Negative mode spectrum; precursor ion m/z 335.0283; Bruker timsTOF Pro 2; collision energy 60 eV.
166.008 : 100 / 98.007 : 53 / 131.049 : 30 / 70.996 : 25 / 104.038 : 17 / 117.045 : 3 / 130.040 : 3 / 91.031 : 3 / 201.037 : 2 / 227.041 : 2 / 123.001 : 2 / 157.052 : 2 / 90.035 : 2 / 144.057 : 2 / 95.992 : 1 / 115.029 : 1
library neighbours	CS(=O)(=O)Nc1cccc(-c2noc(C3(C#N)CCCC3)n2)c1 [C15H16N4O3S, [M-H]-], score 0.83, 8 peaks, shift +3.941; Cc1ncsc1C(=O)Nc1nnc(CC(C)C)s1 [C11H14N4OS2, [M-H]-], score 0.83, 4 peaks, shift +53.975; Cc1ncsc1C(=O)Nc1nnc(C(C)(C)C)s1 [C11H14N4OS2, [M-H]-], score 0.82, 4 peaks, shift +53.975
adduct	[M-H]-
formula	C13H12N4O3S2
smiles	c1nc(C)c(-c2nc(-c3cccc(NS(C)(=O)=O)c3)no2)s1
